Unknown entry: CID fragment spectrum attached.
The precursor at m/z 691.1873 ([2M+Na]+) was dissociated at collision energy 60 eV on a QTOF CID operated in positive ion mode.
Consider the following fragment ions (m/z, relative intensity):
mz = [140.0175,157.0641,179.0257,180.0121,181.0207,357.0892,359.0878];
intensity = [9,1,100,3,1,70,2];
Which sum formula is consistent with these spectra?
C16H18N2O4S
Structure, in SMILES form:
COc1ccc(C(CC(=O)O)NC(=O)CCc2nccs2)cc1
